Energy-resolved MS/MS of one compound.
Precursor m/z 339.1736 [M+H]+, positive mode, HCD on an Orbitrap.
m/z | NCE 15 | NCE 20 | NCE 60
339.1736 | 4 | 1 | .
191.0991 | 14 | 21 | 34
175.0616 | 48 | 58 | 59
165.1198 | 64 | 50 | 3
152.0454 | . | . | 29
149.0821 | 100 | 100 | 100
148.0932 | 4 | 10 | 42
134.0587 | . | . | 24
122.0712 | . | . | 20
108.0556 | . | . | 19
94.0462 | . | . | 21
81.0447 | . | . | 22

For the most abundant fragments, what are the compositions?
191.0991 C8H13F2N2O+; 175.0616 C8H7N4O+; 165.1198 C7H15F2N2+; 149.0821 C7H9N4+; 148.0932 C7H12F2N+; 134.0587 C6H6N4+; 122.0712 C6H8N3+; 94.0462 C3H6F2N+
Suggest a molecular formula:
C15H20F2N6O
Give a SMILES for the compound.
Cc1cc2nccc(NC(=O)NC3CCN(CC(F)F)CC3)n2n1
